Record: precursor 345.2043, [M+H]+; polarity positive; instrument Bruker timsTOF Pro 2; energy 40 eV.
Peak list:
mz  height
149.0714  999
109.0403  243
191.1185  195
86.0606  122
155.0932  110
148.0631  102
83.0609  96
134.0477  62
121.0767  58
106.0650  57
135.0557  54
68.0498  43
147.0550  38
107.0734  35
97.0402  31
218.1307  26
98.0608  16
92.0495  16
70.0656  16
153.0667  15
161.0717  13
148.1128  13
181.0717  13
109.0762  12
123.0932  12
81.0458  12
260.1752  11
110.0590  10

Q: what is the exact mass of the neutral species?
344.1961
Elemental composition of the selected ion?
C17H25N6O2+
Annotate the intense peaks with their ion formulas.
191.1185 C11H15N2O+; 149.0714 C8H9N2O+; 109.0403 C5H5N2O+
Which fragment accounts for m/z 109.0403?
C5H5N2O+
For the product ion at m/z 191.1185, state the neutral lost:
C6H10N4O
Which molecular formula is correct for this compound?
C17H24N6O2
double_bond_equivalents:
9
What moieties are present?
alcohol; aniline nitrogen; urea; benzene ring; pyrrolidine
Annotation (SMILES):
C(C)(C)N(C)c1cccc(NC(=O)N2CC(O)C(n3ccnn3)C2)c1
